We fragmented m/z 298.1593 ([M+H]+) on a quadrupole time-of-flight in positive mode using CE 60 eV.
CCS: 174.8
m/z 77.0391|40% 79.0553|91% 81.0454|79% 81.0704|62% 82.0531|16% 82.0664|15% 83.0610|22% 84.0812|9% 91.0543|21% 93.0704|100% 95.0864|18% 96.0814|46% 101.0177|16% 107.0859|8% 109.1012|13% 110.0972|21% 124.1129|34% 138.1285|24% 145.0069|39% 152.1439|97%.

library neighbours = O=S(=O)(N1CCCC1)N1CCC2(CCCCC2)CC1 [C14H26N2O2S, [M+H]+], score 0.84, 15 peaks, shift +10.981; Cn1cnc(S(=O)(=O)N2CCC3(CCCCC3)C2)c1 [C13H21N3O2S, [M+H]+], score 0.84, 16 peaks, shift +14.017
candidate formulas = C11H24FN3O3S (-0.7 ppm), C14H23N3O2S (+3.1 ppm), C13H25ClFNO3 (+4.5 ppm); 21 CHNOPSFCl formulas within 10 ppm
formula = C14H23N3O2S
rdbe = 5
smiles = Cn1cnc(S(=O)(=O)N2CCC3(CCCCC3)CC2)c1
